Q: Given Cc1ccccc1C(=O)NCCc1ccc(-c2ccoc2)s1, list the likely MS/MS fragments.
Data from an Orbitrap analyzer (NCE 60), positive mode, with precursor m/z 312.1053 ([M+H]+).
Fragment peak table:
65.0383 | 32
91.0539 | 734 C7H7+
93.0694 | 22 C7H9+
107.0487 | 34 C7H7O+
109.0644 | 189
115.0539 | 150
116.0617 | 36
119.0488 | 1000 C8H7O+
134.0182 | 102 C8H6S+
149.0416 | 34 C9H9S+
177.0369 | 91 C10H9OS+
